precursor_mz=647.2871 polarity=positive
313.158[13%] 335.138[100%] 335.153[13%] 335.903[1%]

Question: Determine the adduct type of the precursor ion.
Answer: [2M+Na]+
Question: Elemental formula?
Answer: C15H21FN2O4
Question: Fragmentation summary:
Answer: 335.138 C15H21FN2NaO4+
Question: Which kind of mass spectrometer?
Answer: Bruker timsTOF Pro 2
Question: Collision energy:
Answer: 20 eV
Question: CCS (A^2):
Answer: 236.7
